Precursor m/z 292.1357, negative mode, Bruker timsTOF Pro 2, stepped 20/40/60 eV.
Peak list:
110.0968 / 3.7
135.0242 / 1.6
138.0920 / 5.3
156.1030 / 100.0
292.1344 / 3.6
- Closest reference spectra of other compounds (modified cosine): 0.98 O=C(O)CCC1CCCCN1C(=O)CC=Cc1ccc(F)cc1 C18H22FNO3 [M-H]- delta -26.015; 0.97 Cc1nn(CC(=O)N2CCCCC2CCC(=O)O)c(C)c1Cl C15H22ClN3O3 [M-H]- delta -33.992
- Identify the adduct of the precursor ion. [M-H]-
- Which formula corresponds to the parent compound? C16H20FNO3
- Interpreted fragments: 156.1030 C8H14NO2-, 138.0920 C8H12NO-, 110.0968 C7H12N-
- Functional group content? carboxylic acid; amide; benzene ring; piperidine; aryl fluoride
- Can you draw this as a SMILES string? Fc1ccc(CC(=O)N2CCCCC2CCC(=O)O)cc1
